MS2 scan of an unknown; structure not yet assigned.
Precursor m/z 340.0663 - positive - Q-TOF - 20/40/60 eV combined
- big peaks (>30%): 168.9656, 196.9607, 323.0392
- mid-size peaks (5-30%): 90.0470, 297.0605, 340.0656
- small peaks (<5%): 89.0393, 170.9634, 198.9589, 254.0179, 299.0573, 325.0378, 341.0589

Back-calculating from [M+H]+, 340.0663 - 1.0073 yields a neutral mass of 339.0590 Da.
The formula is C14H18BrN3O2 (+2.3 ppm, RDBE 7).
Breaking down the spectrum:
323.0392 C14H16BrN2O2+, loss of ammonia (H3N)
297.0605 C13H18BrN2O+, loss of isocyanic acid (CHNO)
196.9607 C8H6BrO+, loss of C6H13N3O
168.9656 C7H6Br+, loss of C7H13N3O2
90.0470 C7H6+, loss of C7H13BrN3O2
89.0393 C7H5+, loss of C7H14BrN3O2
Which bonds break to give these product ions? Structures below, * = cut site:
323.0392 *C(=O)N1CCCN(C(=O)c2cc(C)cc(Br)c2)CC1
297.0605 *N1CCCN(C(=O)c2cc(C)cc(Br)c2)CC1
196.9607 *C(=O)c1cc(C)cc(Br)c1
168.9656 *c1cc(C)cc(Br)c1
The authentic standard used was 4-(3-bromo-5-methylbenzoyl)-1,4-diazepane-1-carboxamide, C14H18BrN3O2, SMILES Cc1cc(Br)cc(C(=O)N2CCCN(C(N)=O)CC2)c1.
